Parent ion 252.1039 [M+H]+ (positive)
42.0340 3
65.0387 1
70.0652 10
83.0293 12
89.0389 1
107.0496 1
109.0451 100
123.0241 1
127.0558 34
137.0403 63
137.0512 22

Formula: C13H14FNO3
Fragments: 137.0403 C8H6FO+; 109.0451 C7H6F+; 70.0652 C4H8N+
Groups: carboxylic acid; amide; benzene ring; aryl fluoride
Smiles: Fc1cc(C)cc(C(=O)NC2(C(=O)O)CCC2)c1
Instrument: Orbitrap ID-X
Collision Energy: NCE 60%
